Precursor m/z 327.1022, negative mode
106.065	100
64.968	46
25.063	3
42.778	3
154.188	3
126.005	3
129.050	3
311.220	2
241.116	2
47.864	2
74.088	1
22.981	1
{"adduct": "[M-H]-", "candidate_formulas": "C14H20N2O5S (+0.6 ppm), C17H17ClN4O (+1.2 ppm), C22H16O3 (-1.4 ppm), C11H18F2N2O7 (+3.9 ppm); 70 CHNOPSFCl formulas within 10 ppm", "formula": "C14H20N2O5S", "precursor_ion": "C14H19N2O5S-", "smiles": "CNS(=O)(=O)c1ccc(C(=O)N2CCOC(COC)C2)cc1", "instrument": "Bruker timsTOF Pro 2", "collision_energy": "60 eV", "ccs": "182.2"}
